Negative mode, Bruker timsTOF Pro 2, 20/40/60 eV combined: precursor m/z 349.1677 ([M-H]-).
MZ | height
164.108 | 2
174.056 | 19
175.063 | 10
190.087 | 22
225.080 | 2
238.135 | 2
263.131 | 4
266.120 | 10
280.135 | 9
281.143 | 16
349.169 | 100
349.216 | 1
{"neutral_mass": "350.1743", "precursor_ion": "C20H21N4O2-", "formula": "C20H22N4O2", "smiles": "CC(C)(C)c1ccc(O)c(NC(=O)c2cccc(Cn3ccnn3)c2)c1"}
